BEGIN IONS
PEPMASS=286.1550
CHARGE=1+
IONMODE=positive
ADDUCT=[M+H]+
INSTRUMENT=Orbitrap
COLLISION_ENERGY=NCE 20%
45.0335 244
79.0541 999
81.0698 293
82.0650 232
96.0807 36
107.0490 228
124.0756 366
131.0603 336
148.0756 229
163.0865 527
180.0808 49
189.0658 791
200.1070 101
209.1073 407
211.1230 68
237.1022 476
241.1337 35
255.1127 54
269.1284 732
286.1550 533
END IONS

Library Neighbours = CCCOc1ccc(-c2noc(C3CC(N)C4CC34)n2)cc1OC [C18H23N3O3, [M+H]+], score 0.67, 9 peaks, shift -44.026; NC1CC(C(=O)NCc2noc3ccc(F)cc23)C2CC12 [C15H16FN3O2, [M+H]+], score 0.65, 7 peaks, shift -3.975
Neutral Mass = 285.1477
Formula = C16H19N3O2
Neutral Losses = H3N (ammonia) to 269.1284
Smiles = COCc1ccc(-c2noc(C3CC(N)C4CC34)n2)cc1
